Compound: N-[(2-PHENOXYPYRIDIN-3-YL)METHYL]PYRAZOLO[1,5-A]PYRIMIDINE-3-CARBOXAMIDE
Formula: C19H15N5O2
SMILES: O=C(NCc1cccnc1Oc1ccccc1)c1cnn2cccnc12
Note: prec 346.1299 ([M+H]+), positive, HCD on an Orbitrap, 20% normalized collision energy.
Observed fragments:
# ABUNDANT (>30%)
184.075 [C12H10NO+]
# LESS ABUNDANT (5-30%)
346.129 [C19H16N5O2+], 164.045, 146.035 [C7H4N3O+]
